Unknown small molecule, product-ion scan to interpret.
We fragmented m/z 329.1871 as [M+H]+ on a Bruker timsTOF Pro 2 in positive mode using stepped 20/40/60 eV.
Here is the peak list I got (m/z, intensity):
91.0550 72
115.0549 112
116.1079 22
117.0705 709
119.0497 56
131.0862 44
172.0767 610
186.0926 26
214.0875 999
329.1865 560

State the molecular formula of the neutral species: C19H24N2O3
Present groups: amide; benzene ring; morpholine
Chemical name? 1-(2,5-dimethylmorpholin-4-yl)-3-[5-(4-methylphenyl)-1,3-oxazol-2-yl]propan-1-one
Q: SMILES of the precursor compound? Cc1ccc(-c2cnc(CCC(=O)N3CC(C)OCC3C)o2)cc1
